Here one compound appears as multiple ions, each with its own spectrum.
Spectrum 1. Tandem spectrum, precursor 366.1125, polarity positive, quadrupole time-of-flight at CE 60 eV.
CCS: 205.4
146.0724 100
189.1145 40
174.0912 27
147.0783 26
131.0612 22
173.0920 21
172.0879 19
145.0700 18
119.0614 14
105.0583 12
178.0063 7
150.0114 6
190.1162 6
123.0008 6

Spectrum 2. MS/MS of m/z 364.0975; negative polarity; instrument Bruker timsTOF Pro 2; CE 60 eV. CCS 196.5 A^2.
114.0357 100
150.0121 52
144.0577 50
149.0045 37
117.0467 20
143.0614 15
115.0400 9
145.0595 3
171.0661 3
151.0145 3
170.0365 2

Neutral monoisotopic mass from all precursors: 365.1052 from 366.1125 as [M+H]+, 365.1048 from 364.0975 as [M-H]-.
Question: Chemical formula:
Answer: C19H16ClN5O
Question: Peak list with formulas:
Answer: from the [M-H]- precursor, 150.0121 C8H5ClN-; 149.0045 C8H4ClN-; 143.0614 C9H7N2-; 114.0357 C8H4N-
Question: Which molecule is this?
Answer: 4-chloro-N-{1-[4-(1H-1,2,4-triazol-1-yl)phenyl]ethyl}-1H-indole-2-carboxamide
Question: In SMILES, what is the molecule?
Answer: CC(NC(=O)c1cc2c(Cl)cccc2[nH]1)c1ccc(-n2cncn2)cc1
